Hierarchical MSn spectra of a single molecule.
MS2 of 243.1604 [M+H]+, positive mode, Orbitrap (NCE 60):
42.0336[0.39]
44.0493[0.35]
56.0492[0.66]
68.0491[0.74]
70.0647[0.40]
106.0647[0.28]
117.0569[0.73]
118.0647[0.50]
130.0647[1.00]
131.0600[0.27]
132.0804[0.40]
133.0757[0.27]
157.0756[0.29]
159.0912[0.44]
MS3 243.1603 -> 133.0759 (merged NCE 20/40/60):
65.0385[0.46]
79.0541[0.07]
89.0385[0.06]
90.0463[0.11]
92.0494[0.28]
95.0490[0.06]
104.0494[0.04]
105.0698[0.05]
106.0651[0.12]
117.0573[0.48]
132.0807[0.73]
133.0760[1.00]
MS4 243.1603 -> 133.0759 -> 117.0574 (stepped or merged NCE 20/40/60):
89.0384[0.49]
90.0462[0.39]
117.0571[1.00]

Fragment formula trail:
C14H19N4+ -(C6H10N2)-> C8H9N2+ -(H2N)-> C8H7N+
FORMULA: C14H18N4
SMILES: Cc1cc(N2CCNCC2)n(-c2ccccc2)n1
